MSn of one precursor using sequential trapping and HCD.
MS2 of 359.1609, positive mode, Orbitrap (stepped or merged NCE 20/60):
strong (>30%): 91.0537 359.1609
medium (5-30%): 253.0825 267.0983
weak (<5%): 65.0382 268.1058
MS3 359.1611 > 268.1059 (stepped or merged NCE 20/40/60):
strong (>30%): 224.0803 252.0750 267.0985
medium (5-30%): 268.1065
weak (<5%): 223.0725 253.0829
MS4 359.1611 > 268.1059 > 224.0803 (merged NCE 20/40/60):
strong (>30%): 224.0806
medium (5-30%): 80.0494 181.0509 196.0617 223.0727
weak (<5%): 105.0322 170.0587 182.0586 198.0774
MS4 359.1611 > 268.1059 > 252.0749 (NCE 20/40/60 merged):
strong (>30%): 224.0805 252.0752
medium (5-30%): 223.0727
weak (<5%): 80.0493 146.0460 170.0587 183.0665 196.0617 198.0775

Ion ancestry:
C20H19N6O+ -(C7H7)-> C13H12N6O+ -(C2H4O)-> C11H8N6+
C20H19N6O+ -(C7H7)-> C13H12N6O+ -(CH4)-> C12H8N6O+
Q: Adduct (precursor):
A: [M+H]+
Q: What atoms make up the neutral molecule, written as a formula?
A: C20H18N6O
Q: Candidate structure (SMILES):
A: COc1ccc(Nc2nc(NCc3ccccc3)c3nccnc3n2)cc1
